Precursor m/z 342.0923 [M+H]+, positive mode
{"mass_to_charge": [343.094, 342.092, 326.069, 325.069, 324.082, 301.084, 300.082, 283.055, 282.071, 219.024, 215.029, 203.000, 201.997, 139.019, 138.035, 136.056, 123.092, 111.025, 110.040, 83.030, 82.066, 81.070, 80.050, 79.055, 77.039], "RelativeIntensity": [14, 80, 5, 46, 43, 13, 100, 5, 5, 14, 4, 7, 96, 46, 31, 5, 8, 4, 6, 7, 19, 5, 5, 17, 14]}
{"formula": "C14H16FN3O4S", "smiles": "NS(=O)(=O)c1ccc(C(=O)N2C3CCC2CC(=O)NC3)c(F)c1", "instrument": "Bruker timsTOF Pro 2", "collision_energy": "stepped 20/40/60 eV", "ccs": "182.0"}
